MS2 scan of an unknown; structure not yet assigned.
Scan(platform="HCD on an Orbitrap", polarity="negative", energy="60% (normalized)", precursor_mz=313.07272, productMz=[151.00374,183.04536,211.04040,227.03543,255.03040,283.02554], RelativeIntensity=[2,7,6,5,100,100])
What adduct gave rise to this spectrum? [M-H]-
Molecular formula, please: C17H14O6
What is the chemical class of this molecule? Flavonoids
Chemical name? Kumatakenin
Propose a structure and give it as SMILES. COc1cc(O)c2c(=O)c(OC)c(-c3ccc(O)cc3)oc2c1
What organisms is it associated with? Glycyrrhiza glabra, Chiliadenus iphionoides, Glycyrrhiza aspera, Cistus laurifolius and others
